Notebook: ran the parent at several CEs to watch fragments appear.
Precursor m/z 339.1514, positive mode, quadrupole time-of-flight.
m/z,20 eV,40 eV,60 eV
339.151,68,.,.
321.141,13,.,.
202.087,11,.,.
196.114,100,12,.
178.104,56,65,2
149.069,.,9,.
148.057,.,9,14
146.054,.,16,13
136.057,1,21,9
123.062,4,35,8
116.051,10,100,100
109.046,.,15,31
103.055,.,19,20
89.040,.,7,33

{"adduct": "[M+H]+", "fragments": "321.141 C20H18FN2O+, 202.087 C12H12NO2+, 196.114 C11H15FNO+, 178.104 C11H13FN+, 148.057 C9H7FN+, 146.054 C10H7F+, 136.057 C8H7FN+, 123.062 C8H8F+", "formula": "C20H19FN2O2", "smiles": "CC1CN(C(=O)Cc2ccc(C#N)cc2)CC(c2ccc(F)cc2)O1"}
